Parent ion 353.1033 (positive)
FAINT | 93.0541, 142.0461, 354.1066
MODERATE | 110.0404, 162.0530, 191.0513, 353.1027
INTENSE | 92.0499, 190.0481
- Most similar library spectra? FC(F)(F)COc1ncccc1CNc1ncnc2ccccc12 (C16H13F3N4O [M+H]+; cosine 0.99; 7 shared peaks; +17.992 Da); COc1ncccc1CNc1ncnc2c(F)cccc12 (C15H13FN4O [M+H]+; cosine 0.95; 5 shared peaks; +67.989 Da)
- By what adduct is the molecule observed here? [M+H]+
- Which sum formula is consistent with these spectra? C16H12F4N4O
- How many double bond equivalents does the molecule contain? 11
- SMILES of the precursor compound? Fc1ccc2c(NCc3cccnc3OCC(F)(F)F)ncnc2c1
- Identify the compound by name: 7-fluoro-N-{[2-(2,2,2-trifluoroethoxy)pyridin-3-yl]methyl}quinazolin-4-amine
- Instrument: Bruker timsTOF Pro 2
- Collision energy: 40 eV
- Collision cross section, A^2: 171.8
